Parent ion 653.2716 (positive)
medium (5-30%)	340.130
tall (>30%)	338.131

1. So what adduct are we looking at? [2M+Na]+
2. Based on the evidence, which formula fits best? C17H21N3OS
3. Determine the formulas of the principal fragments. 338.131 C17H21N3NaOS+
4. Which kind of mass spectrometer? Bruker timsTOF Pro 2
5. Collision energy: 40 eV
6. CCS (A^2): 258.4
